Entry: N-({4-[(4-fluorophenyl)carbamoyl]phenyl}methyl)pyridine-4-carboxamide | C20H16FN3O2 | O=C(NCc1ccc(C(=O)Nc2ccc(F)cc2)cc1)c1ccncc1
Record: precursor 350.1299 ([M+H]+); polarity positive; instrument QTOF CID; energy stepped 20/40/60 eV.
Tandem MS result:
350.131 31% (C20H17FN3O2+)
239.083 100% (C14H11N2O2+)
228.083 11% (C14H11FNO+)
200.088 8% (C13H11FN+)
118.042 30%
106.030 14%
90.047 18%
89.039 16%
